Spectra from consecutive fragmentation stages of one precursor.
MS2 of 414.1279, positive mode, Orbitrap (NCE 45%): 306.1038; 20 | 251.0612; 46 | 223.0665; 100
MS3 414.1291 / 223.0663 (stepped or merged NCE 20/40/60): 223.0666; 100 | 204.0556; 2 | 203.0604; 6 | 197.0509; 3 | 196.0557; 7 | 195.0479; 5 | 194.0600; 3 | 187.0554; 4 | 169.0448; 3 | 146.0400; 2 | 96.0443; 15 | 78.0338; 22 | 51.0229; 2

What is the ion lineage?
C21H21FN3O3S+, minus C7H13NO3S gives C14H8FN2+
{"adduct": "[M+H]+", "formula": "C21H20FN3O3S", "smiles": "COC(=O)C(CCSC)NC(=O)c1cc(-c2ccccn2)nc2cc(F)ccc12"}
